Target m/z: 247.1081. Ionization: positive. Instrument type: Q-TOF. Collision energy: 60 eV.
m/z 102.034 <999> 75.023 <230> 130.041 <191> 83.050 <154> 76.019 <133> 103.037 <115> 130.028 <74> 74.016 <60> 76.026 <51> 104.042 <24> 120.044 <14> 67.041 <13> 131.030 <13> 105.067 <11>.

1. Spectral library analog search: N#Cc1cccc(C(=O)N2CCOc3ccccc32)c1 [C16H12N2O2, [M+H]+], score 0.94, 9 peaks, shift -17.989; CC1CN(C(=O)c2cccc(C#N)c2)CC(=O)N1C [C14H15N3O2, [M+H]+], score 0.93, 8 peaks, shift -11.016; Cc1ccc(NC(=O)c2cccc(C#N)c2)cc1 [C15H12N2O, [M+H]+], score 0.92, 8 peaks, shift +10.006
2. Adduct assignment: [M+H]+
3. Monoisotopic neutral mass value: 246.1004
4. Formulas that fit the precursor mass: C5H16ClFN6O2 (+0.4 ppm), C13H14N2O3 (+1.5 ppm), C8H14F4N2O2 (+6.8 ppm); 16 CHNOPSFCl formulas within 10 ppm
5. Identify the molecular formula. C13H14N2O3
6. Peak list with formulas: 102.034 C7H4N+; 83.050 C5H7O+; 75.023 C6H3+
7. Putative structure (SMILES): O=C(NCC1(O)CCOC1)c1cccc(C#N)c1
